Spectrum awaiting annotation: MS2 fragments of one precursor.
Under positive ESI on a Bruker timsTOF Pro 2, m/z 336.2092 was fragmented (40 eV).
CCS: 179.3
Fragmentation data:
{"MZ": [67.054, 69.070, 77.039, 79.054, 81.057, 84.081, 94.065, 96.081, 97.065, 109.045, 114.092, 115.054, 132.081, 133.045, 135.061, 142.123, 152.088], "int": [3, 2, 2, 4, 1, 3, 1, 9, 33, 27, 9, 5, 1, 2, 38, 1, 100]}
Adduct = [M+H]+
Formula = C18H26FN3O2
Smiles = CN(C)C1(CNC(=O)NC2CC2c2cccc(F)c2)CCOCC1
Name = 1-{[4-(dimethylamino)oxan-4-yl]methyl}-3-[2-(3-fluorophenyl)cyclopropyl]urea
